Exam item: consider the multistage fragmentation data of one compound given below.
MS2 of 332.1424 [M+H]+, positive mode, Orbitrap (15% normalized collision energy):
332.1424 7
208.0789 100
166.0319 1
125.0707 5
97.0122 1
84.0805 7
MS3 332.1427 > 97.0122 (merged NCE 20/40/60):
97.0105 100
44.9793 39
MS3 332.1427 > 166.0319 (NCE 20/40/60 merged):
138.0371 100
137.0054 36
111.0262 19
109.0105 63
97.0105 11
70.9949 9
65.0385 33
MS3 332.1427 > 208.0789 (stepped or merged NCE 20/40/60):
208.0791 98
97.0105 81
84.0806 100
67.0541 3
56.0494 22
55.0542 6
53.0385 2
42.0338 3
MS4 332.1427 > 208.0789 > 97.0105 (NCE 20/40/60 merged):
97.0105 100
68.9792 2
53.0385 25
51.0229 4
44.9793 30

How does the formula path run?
C17H22N3O2S+ -(C9H14N2O)-> C8H8NOS+
C17H22N3O2S+ -(C6H8N2O)-> C11H14NOS+ -(C6H9NO)-> C5H5S+
FORMULA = C17H21N3O2S
SMILES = Cc1cc(C)nc(OC2CCCN(C(=O)Cc3ccsc3)C2)n1
